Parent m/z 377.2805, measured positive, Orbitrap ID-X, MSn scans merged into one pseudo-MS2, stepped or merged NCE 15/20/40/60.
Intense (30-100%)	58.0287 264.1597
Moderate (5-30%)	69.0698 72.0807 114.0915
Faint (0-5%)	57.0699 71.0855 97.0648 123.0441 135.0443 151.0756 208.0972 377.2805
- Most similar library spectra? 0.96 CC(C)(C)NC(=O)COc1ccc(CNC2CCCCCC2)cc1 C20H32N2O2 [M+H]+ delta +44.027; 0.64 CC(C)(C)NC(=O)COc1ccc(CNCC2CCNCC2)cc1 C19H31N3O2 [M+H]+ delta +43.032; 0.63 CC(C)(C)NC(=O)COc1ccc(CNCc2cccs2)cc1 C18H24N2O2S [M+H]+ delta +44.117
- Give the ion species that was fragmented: [M+H]+
- Mass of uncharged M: 376.2726
- Formulas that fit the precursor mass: C19H37FN2O4 (-1.4 ppm), C22H36N2O3 (+1.7 ppm), C20H41O4P (-2.7 ppm), C17H37ClN6O (+3.9 ppm); 9 CHNOPSFCl formulas within 5 ppm
- MolecularFormula: C22H36N2O3
- Main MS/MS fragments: 264.1597 C15H22NO3+, 114.0915 C6H12NO+, 58.0287 C2H4NO+
- Can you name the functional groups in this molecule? amide; secondary amine; benzene ring
- Annotation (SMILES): CCOc1cc(CNC2CCC(C)CC2)ccc1OCC(=O)NC(C)(C)C
